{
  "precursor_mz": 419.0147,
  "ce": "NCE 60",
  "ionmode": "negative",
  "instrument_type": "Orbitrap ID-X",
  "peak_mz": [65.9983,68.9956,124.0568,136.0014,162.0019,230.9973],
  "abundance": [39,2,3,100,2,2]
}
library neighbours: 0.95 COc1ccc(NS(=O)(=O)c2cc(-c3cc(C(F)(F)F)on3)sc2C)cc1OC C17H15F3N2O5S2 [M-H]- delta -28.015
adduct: [M-H]-
formula: C16H12F4N2O3S2
precursor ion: C16H11F4N2O3S2-
fragments: 136.0014 C4HF3NO-; 65.9983 C3NO-
smiles: Cc1cc(F)ccc1NS(=O)(=O)c1cc(-c2cc(C(F)(F)F)on2)sc1C
